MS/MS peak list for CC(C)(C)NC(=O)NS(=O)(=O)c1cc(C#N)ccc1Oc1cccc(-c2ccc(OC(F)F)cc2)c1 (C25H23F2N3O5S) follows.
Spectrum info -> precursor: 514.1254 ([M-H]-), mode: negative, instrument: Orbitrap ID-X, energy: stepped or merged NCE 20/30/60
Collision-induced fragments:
ions = {89.027: (21, "C6H3N-"), 117.022: (69, "C7H3NO-"), 118.029: (6, "C7H4NO-"), 133.016: 35, 143.025: 7, 180.983: (5, "C7H3NO3S-"), 215.051: 5, 221.997: 8, 235.057: 10, 278.059: 100, 415.055: 48, 514.123: (56, "C25H22F2N3O5S-")}
